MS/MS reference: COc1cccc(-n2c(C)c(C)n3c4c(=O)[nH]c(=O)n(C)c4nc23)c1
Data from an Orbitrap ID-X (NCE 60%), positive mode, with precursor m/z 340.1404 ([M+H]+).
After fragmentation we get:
s 30-100%: 282.1101,269.1391,254.1157,232.0823 [C10H10N5O2+],228.1127,148.0751,125.0592,121.0755.
